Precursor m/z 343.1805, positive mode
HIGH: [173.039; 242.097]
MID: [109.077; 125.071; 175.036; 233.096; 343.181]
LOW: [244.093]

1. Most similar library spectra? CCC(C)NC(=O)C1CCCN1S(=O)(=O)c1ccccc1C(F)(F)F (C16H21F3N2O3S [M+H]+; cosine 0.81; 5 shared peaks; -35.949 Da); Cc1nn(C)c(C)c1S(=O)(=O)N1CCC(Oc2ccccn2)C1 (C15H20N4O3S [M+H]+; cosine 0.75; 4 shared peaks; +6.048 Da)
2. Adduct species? [M+H]+
3. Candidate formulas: C15H26N4O3S (+1.9 ppm), C20H23FN2O2 (-3.3 ppm), C10H27ClN8OS (+4.4 ppm), C12H28Cl2N6O (+8.9 ppm); 47 CHNOPSFCl formulas within 10 ppm
4. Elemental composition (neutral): C15H26N4O3S
5. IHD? 5
6. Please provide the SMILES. C1CC(C(=O)N(CC)CC)N(S(=O)(=O)c2c(C)nn(C)c2C)C1
7. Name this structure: N,N-diethyl-1-[(1,3,5-trimethyl-1H-pyrazol-4-yl)sulfonyl]pyrrolidine-2-carboxamide
8. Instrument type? Bruker timsTOF Pro 2
9. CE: 20/40/60 eV combined
10. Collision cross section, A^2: 174.8
